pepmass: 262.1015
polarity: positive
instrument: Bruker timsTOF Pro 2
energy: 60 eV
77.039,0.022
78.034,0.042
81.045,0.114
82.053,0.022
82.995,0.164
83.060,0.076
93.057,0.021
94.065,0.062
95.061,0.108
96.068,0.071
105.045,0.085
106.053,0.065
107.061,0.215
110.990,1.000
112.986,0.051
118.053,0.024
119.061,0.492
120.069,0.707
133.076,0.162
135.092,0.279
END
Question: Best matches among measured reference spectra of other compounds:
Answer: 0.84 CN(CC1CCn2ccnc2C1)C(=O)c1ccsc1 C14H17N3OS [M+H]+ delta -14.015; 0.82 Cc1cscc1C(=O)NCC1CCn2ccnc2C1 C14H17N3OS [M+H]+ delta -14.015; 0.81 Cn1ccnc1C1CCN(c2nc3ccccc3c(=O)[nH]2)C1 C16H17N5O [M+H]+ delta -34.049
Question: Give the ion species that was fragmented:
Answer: [M+H]+
Question: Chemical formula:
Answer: C13H15N3OS
Question: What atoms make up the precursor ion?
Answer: C13H16N3OS+
Question: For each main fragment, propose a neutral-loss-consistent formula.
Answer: 120.069 C7H8N2+, 119.061 C7H7N2+, 110.990 C5H3OS+
Question: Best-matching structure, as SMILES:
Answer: c1csc(C(=O)N2CCCC2c2nccn2C)c1
